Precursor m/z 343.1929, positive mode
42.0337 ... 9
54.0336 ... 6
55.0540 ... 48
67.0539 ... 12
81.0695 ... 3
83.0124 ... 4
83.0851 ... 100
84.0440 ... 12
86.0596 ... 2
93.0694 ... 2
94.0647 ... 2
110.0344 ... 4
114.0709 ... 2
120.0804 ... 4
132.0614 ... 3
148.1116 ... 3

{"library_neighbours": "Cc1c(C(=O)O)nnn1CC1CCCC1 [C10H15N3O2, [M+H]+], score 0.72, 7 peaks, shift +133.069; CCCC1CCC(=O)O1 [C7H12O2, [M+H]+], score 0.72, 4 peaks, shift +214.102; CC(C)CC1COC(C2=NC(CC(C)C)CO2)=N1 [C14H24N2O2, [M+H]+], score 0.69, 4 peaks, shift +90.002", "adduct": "[M+H]+", "neutral_mass": "342.1867", "formula": "C16H24F2N4O2", "fragments": "84.0440 C4H6NO+, 83.0851 C6H11+, 67.0539 C5H7+, 55.0540 C4H7+, 42.0337 C2H4N+", "smiles": "C1CC(F)(F)C(CO)CN1C(=O)c1nnn(CC2CCCC2)c1C", "instrument": "Orbitrap ID-X", "collision_energy": "NCE 60"}
